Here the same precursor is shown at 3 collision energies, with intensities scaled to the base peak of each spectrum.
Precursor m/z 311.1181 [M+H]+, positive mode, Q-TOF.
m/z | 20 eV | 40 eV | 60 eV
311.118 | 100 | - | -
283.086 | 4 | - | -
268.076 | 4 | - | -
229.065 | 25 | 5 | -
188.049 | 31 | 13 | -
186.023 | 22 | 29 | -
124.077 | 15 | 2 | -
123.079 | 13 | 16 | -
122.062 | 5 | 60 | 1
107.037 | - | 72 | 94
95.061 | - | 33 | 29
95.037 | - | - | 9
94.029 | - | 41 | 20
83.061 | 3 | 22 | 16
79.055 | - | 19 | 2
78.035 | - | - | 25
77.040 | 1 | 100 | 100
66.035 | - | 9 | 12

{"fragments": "229.065 C9H13N2O3S+; 188.049 C6H10N3O2S+; 186.023 C7H8NO3S+; 122.062 C7H8NO+; 95.061 C5H7N2+; 94.029 C5H4NO+; 83.061 C4H7N2+; 78.035 C5H4N+", "formula": "C13H18N4O3S", "smiles": "CCOc1ccc(S(=O)(=O)NCCn2cc(C)cn2)cn1", "name": "6-ethoxy-N-[2-(4-methyl-1H-pyrazol-1-yl)ethyl]pyridine-3-sulfonamide"}
